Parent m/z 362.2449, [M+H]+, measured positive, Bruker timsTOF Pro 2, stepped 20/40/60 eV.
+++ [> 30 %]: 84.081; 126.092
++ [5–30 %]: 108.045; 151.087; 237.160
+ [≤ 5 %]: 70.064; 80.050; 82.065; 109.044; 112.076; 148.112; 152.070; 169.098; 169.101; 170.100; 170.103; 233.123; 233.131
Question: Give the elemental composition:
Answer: C20H31N3O3
Question: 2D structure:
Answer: CC(=O)N1CCCCC1c1ccc(C(=O)NCCOC2CCCC2)n1C
